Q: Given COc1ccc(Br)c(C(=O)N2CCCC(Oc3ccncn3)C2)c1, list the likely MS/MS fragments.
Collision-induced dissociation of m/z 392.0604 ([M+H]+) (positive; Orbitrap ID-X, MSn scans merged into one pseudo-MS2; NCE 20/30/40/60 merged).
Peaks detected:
<pre>
212.955(100) <C8H6BrO2+>
296.028(64) <C13H15BrNO2+>
78.046(47) <C6H6+>
169.936(37) <C6H3BrO+>
63.023(26) <C5H3+>
124.052(22)
182.955(12)
172.960(8) <C6H6BrO+>
76.031(6) <C6H4+>
81.033(6) <C5H5O+>
77.038(3) <C6H5+>
156.965(3) <C6H6Br+>
</pre>
